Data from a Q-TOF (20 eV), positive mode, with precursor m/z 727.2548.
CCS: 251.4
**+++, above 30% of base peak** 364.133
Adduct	[2M+H]+
Formula	C17H21N3O4S
Precursor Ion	C34H43N6O8S2+
Fragments	364.133 C17H22N3O4S+
